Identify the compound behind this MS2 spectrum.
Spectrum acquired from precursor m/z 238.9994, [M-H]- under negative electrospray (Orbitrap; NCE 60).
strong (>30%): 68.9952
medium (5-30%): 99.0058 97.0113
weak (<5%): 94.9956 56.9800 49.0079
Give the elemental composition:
C8H7F3O3S
Report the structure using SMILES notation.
c1cc(COCC(F)(F)F)sc1C(=O)O
